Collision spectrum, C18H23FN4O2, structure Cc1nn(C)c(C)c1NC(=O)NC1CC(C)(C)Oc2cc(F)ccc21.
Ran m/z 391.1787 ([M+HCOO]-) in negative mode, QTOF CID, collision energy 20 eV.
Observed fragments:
add_peak(345.1728, 100)(C18H22FN4O2-) add_peak(220.0798, 7)(C12H11FNO2-) add_peak(194.0982, 88)(C11H13FNO-) add_peak(192.0831, 4)(C11H11FNO-) add_peak(177.0727, 2)(C11H10FO-) add_peak(138.0350, 6) add_peak(111.0248, 4)(C6H4FO-)
Ion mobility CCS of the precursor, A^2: 213.0
